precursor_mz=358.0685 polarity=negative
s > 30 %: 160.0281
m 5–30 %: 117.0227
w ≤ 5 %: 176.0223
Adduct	[M-H]-
Neutral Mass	359.0751
Candidate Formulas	C14H15F2N3O4S (+1.8 ppm), C17H14FN3O3S (+5.0 ppm), C12H17N5O4S2 (+10.0 ppm); 120 CHNOPSFCl formulas within 10 ppm
Formula	C14H15F2N3O4S
Smiles	S(=O)(=O)(c1ccc2[nH]c(=O)[nH]c(=O)c2c1)N1CCC(C(F)F)CC1
Instrument	Bruker timsTOF Pro 2
Collision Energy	60 eV
Ccs	177.7
